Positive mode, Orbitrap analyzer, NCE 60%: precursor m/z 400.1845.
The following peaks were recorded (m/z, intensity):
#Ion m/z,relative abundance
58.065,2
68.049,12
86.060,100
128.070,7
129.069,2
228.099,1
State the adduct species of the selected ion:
[M+H]+
Which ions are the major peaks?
128.070 C6H10NO2+; 86.060 C4H8NO+; 68.049 C4H6N+
Which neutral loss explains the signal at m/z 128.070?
C13H15F3N2O
What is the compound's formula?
C19H24F3N3O3
Functional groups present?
amide, alcohol, tertiary amine, benzene ring, pyrrolidine, trifluoromethyl
Please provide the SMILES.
CC(=O)N1CC(O)CC1C(=O)NC1CN(CC(F)(F)F)CC1c1ccccc1
